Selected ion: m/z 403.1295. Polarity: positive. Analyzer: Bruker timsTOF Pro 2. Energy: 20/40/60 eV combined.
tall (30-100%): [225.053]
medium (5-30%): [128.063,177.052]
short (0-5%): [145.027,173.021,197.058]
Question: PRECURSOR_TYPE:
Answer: [M+H]+
Question: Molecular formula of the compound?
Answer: C18H21F3N2O3S
Question: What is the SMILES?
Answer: CS(=O)(=O)N1CCCC(NCc2ccc(-c3ccc(C(F)(F)F)cc3)o2)C1
